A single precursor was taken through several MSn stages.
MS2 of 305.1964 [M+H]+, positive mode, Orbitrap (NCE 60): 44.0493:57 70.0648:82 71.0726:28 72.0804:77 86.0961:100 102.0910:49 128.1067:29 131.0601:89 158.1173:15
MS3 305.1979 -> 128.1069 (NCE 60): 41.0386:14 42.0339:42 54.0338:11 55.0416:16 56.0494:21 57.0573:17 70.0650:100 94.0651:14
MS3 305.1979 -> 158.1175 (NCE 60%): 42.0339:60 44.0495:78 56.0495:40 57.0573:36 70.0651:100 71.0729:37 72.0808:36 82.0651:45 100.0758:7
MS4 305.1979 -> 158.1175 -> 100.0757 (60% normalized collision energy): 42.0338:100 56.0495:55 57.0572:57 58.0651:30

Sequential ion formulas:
C16H25N4O2+ -(C9H11N3O)-> C7H14NO+
C16H25N4O2+ -(C8H9N3)-> C8H16NO2+ -(C3H6O)-> C5H10NO+
What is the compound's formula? C16H24N4O2. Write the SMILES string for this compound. CC1COCC(CO)(CNCc2cccc3[nH]ncc23)N1C.
